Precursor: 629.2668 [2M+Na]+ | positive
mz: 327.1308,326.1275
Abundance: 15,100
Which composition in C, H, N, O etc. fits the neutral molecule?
C16H18FN3O2
Assign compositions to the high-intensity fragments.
326.1275 C16H18FN3NaO2+
Instrument:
Bruker timsTOF Pro 2
Collision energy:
20 eV
Collision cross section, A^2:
237.3
